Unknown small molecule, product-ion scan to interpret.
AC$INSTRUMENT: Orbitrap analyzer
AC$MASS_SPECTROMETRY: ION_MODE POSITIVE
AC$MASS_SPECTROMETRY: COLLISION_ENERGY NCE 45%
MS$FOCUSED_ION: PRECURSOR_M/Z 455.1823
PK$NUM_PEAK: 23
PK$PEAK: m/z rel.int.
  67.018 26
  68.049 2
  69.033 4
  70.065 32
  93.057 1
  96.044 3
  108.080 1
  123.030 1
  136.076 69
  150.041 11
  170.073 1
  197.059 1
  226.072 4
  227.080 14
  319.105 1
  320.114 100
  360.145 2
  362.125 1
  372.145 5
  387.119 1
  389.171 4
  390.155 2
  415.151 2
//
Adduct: [M+H]+
Fragments: 320.114 C17H14N5O2+; 150.041 C5H4N5O+; 136.076 C8H10NO+; 70.065 C4H8N+; 67.018 C4H3O+
Formula: C25H22N6O3
Rdbe: 18
Groups: amide, benzene ring, pyrrolidine, imidazole, pyrimidine, alkyne
Smiles: CC#CC(=O)N1CCC(n2c(=O)n(-c3ccc(Oc4ccccc4)cc3)c3c(N)ncnc32)C1
Name: Tirabrutinib
